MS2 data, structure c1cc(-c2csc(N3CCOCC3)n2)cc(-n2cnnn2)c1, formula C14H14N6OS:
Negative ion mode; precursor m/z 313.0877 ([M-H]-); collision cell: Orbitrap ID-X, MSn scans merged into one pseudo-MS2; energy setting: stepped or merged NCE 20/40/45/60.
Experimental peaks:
m/z = 313.086, 163.063, 90.035, 162.056, 134.025, 285.055, 135.032, 89.027, 119.038, 91.043, 164.071, 63.024, 40.019, 49.008, 43.019, 88.019, 50.003
Rel. Int. = 1000, 871, 611, 298, 270, 201, 169, 104, 60, 50, 48, 42, 33, 33, 28, 25, 21
